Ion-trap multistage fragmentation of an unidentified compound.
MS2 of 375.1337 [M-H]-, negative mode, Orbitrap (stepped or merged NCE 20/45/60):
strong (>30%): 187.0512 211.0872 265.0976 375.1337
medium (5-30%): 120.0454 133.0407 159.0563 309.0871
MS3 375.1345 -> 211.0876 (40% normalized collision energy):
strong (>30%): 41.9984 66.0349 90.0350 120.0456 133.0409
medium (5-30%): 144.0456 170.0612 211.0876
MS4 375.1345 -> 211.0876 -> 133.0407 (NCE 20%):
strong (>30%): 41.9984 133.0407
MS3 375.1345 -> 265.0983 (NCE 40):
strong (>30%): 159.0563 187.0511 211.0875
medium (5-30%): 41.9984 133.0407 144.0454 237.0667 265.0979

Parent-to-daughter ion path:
C22H19N2O4- -(C9H8O3)-> C13H11N2O- -(C6H6)-> C7H5N2O-
C22H19N2O4- -(C6H6O2)-> C16H13N2O2-
{"formula": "C22H20N2O4", "smiles": "O=C(Nc1cccc(NC(=O)C2C3CC4OC(=O)C2C4C3)c1)c1ccccc1"}
